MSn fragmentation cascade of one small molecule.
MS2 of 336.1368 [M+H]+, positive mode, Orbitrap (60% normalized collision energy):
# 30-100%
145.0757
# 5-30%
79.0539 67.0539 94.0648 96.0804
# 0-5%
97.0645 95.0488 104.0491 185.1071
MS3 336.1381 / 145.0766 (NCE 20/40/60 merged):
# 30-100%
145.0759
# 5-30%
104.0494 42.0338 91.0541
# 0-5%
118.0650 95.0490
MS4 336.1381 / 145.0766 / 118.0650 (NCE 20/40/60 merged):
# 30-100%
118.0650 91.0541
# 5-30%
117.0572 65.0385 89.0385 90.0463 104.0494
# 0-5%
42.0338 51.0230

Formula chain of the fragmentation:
C16H22N3O3S+, minus C7H13NO3S gives C9H9N2+, minus CHN gives C8H8N+
formula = C16H21N3O3S
smiles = CS(=O)(=O)NC1CC(Cn2ccnc2-c2ccccc2)CC1O
